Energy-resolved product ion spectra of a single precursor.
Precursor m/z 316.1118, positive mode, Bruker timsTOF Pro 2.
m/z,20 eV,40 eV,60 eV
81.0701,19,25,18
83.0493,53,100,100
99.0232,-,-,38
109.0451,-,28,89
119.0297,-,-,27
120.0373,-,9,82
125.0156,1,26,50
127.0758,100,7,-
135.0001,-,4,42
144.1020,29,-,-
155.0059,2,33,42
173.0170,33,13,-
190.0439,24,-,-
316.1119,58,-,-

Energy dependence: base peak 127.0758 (C7H11O2+) at low CE -> 83.0493 (C5H7O+) at high CE.
adduct	[M+H]+
fragments	190.0439 C8H10ClFNO+; 173.0170 C8H7ClFO+; 155.0059 C8H5ClF+; 144.1020 C7H14NO2+; 135.0001 C8H4Cl+; 127.0758 C7H11O2+; 125.0156 C7H6Cl+; 120.0373 C8H5F+
formula	C15H19ClFNO3
smiles	O=C(CCC1CCOC1)NC(CO)c1ccc(Cl)c(F)c1
